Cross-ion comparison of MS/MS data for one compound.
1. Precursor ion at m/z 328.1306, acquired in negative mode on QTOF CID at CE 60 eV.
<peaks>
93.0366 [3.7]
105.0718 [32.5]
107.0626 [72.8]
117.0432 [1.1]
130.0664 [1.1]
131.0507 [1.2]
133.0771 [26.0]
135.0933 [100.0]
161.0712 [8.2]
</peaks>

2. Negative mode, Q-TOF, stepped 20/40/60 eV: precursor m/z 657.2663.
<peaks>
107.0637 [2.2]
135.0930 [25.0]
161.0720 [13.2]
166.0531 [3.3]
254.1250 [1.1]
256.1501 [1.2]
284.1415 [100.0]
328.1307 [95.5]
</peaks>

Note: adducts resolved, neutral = 329.1379 from 328.1306 as [M-H]-, 329.1368 from 657.2663 as [2M-H]-.
Formula: C17H19N3O4
Fragments: from the [M-H]- precursor, 135.0933 C8H11N2-; 133.0771 C8H9N2-; 107.0626 C6H7N2-; 93.0366 C6H5O-
Smiles: O=C(O)C1c2ccoc2CCN1C(=O)Cc1n[nH]c2c1CCCC2
